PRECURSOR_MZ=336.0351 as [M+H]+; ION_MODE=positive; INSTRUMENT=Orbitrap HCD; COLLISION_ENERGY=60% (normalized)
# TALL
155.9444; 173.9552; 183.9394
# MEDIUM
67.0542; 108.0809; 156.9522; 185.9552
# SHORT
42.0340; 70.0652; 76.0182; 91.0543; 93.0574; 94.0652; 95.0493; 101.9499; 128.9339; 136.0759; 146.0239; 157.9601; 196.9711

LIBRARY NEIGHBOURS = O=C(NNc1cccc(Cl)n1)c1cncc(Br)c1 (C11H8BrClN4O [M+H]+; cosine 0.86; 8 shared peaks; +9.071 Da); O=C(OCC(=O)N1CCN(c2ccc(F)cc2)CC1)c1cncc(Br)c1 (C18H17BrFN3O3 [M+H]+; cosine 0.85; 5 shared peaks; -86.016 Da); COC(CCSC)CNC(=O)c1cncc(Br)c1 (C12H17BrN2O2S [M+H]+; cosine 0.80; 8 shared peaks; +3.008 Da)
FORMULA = C14H14BrN3O2
SMILES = Cc1cc(C2CCCN2C(=O)c2cncc(Br)c2)on1
